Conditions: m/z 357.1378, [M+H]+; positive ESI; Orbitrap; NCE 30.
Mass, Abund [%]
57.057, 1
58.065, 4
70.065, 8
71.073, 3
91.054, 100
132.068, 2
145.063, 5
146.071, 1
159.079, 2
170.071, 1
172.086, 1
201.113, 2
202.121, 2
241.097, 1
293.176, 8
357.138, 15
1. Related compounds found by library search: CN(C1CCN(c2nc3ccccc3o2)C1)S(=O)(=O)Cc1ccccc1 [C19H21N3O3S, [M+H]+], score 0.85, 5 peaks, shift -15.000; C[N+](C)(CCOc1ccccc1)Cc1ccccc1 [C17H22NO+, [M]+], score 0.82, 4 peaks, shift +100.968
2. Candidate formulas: C18H20N4O2S (-0.5 ppm), C12H19F3N4O5 (-0.6 ppm), C16H14F2N8 (-1.2 ppm), C14H23ClF2N2O4 (-2.6 ppm), C13H20F4N4OS (+3.2 ppm); 39 CHNOPSFCl formulas within 5 ppm
3. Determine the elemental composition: C18H20N4O2S
4. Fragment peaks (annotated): 145.063 C8H7N3+, 91.054 C7H7+, 70.065 C4H8N+, 58.065 C3H8N+
5. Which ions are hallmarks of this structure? 91.054 = benzyl/tropylium; 70.065 = pyrrolinium (proline/pyrrolidine immonium)
6. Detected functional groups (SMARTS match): nitrile; sulfonamide; benzene ring; pyridine; pyrrolidine
7. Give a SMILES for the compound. CN(C1CCN(c2ccc(C#N)nc2)C1)S(=O)(=O)Cc1ccccc1
